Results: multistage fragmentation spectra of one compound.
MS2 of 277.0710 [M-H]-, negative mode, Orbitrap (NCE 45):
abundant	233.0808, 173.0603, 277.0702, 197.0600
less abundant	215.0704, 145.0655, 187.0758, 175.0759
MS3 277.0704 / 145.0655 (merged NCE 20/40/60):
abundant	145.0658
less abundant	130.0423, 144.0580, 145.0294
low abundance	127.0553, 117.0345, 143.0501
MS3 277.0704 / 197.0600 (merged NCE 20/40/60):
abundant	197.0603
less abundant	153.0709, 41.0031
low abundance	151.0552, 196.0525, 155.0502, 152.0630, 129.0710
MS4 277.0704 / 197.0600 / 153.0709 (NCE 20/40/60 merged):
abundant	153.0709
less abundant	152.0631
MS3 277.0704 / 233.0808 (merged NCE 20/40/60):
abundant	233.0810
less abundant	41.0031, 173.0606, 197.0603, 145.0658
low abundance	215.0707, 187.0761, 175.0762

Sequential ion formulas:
C14H13O6-, minus C4H4O5 gives C10H9O-
C14H13O6-, minus CH4O4 gives C13H9O2-, minus CO2 gives C12H9-
C14H13O6-, minus CO2 gives C13H13O4-
Formula	C14H14O6
Class	Benzenoids > Benzene and substituted derivatives > Benzoic acids and derivatives
Np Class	Shikimates and Phenylpropanoids / Coumarins / Isocoumarins
Smiles	CC12CC(O)C(O)C=C1c1cc(O)cc(O)c1C(=O)O2
Reported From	Alternaria alternata
